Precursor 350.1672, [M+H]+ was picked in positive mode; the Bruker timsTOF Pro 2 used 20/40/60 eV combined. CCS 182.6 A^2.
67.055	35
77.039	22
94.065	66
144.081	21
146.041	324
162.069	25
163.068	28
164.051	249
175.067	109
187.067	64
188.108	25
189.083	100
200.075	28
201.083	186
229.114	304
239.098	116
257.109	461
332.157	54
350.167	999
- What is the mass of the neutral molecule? 349.1590
- Top-ranked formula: C21H20FN3O
- Elemental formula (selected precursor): C21H21FN3O+
- Inferred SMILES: O=C(Nc1ccccc1)C1CCCN(c2ccc3ccc(F)cc3n2)C1
- Putative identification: 1-(7-fluoroquinolin-2-yl)-N-phenylpiperidine-3-carboxamide
